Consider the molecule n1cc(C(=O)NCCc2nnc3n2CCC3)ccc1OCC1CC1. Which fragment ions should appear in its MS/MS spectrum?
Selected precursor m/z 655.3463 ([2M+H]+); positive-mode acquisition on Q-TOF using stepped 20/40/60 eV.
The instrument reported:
[328.178] 1000, [274.131] 226, [256.118] 21, [190.137] 45, [190.131] 42, [176.070] 59, [153.116] 28, [136.087] 230, [122.024] 22
Collision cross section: 250.6
